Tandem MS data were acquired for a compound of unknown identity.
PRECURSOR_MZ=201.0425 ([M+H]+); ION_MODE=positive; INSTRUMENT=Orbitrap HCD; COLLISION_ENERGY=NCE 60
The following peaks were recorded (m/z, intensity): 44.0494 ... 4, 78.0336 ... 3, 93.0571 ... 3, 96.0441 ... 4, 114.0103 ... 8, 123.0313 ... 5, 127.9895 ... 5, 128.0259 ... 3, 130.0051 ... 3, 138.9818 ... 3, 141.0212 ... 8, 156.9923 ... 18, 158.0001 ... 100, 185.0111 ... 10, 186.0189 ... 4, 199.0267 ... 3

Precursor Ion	C8H10ClN2O2+
Formula	C8H9ClN2O2
Name	5-chloro-6-(dimethylamino)pyridine-3-carboxylic acid
Smiles	CN(C)c1ncc(C(=O)O)cc1Cl
